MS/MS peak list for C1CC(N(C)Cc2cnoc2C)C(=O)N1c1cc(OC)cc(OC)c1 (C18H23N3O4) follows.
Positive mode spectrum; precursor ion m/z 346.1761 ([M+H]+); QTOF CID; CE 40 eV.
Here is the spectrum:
m/e: 96.045 121.066 138.068 164.071 166.087 178.087 233.129
RelativeIntensity: 0.07 0.03 0.04 0.02 1.00 0.07 0.04
